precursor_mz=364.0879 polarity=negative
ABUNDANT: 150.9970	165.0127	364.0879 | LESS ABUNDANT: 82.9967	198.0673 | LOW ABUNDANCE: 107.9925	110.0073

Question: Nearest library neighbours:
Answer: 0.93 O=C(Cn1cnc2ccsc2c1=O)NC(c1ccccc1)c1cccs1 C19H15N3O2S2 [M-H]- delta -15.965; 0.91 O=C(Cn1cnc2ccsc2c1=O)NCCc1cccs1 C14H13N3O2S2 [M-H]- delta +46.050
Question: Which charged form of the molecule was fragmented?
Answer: [M-H]-
Question: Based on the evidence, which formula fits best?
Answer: C18H15N5O2S
Question: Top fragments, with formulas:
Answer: 198.0673 C11H8N3O-, 165.0127 C7H5N2OS-, 150.9970 C6H3N2OS-
Question: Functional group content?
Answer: amide, benzene ring, thiophene, pyrazole, pyrimidine
Question: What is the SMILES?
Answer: O=C(Cn1cnc2sccc2c1=O)NCc1cnn(-c2ccccc2)c1
Question: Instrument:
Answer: Bruker timsTOF Pro 2
Question: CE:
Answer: stepped 20/40/60 eV
Question: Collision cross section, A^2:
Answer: 187.3
